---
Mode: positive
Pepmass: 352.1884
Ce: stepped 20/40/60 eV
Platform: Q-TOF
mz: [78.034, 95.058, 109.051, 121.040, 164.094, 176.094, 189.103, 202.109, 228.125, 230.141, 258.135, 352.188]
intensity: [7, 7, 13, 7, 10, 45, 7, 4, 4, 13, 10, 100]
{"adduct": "[M+H]+", "formula": "C18H21N7O", "smiles": "Cc1nc2ncnn2c(N2CCC(C(=O)Nc3cccnc3)CC2)c1C"}
